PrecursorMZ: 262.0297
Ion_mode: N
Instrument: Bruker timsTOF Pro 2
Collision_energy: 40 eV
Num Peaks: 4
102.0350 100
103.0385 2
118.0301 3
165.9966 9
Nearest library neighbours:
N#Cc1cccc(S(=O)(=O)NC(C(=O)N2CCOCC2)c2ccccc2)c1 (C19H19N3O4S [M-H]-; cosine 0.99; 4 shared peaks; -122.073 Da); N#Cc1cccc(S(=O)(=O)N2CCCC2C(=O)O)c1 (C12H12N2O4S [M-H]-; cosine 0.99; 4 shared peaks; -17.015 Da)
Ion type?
[M-H]-
What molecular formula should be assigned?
C11H9N3O3S
Any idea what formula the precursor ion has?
C11H8N3O3S-
Connectivity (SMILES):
Cc1cc(NS(=O)(=O)c2cccc(C#N)c2)no1
